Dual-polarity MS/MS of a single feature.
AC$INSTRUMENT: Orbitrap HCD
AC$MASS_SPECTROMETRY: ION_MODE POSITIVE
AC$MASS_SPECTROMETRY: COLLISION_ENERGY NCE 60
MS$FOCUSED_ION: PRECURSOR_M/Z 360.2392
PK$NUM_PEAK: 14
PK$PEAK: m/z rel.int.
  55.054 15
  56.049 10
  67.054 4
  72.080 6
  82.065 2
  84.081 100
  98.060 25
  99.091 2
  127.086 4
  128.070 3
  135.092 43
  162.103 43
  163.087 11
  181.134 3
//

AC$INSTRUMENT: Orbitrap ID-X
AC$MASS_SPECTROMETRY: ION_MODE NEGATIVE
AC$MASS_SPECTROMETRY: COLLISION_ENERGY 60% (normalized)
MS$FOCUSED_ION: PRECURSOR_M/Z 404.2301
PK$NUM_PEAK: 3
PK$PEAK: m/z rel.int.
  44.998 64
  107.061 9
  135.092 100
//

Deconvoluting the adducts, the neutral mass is 359.2319 from 360.2392 as [M+H]+; 359.2319 from 404.2301 as [M+HCOO]-.
State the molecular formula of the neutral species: C19H29N5O2. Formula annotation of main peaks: from the [M+HCOO]- precursor, 135.092 C8H11N2-; 107.061 C6H7N2-. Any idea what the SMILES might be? O=C(Cc1n[nH]c2c1CCCC2)NC1CCCN(C(=O)N2CCCC2)C1.
